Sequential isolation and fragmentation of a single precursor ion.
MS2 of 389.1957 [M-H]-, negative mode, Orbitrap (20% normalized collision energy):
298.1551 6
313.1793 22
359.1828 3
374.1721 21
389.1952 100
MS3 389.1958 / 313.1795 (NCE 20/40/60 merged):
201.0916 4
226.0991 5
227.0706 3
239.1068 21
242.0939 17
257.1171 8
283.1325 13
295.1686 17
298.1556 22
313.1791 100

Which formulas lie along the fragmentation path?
C22H29O6-, minus C2H4O3 gives C20H25O3-
Elemental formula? C22H30O6. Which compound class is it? Prenol lipids / Terpene lactones. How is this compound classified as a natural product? Terpenoids; Diterpenoids; Abietane diterpenoids. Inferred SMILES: COc1c(C(C)C)c(O)c(O)c2c1C(OC)C1OC(=O)C23CCCC(C)(C)C13. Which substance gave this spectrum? 11,12-Dihydroxy-7,14-dimethoxy-8,11,13-abietatrien-20,6-olide. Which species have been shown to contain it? Salvia rosmarinus, Salvia officinalis.
